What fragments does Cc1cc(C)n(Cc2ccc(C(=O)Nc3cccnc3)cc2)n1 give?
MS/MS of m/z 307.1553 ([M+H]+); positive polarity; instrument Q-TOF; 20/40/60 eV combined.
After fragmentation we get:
89.039 | 18% / 90.047 | 56% / 118.042 | 77% / 182.084 | 4% / 183.093 | 22% / 211.087 | 87% / 307.156 | 100%
Ion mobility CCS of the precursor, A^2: 176.7
